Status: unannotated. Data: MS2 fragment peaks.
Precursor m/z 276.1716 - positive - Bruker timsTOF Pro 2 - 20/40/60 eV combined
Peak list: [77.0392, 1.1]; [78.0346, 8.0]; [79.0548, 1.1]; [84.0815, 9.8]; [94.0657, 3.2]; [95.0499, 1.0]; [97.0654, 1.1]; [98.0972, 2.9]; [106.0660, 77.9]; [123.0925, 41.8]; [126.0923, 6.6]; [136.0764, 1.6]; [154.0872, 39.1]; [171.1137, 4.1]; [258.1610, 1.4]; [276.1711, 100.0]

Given [M+H]+, one obtains M = 276.1716 - 1.0073 = 275.1643 Da.
Only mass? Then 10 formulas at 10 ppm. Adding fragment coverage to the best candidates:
C8H21N9S +0.9 ppm, 73%
C15H21N3O2 +3.4 ppm, 99%
C8H18FN9O +9.0 ppm, 78%
Annotation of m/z 154.0872 as C8H12NO2+ requires C15H21N3O2; C8H18FN9O cannot supply it.
Top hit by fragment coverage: C15H21N3O2 [+3.4 ppm, RDBE 7]
MS2 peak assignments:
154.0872 C8H12NO2+, loss of C7H10N2
123.0925 C7H11N2+, loss of C8H11NO2
106.0660 C7H8N+, loss of C8H14N2O2
84.0815 C5H10N+, loss of C10H12N2O2
78.0346 C5H4N+, loss of C10H18N2O2
With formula C15H21N3O2, the structure that explains the spectrum is CN1CCCCC(C(=O)NCCc2ccccn2)C1=O.
